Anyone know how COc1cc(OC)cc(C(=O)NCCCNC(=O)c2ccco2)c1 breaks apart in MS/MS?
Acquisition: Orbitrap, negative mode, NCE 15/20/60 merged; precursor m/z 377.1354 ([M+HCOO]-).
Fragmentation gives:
41.9982 20 "CNO-"
44.9978 58
67.0188 3 "C4H3O-"
331.1300 100 "C17H19N2O5-"
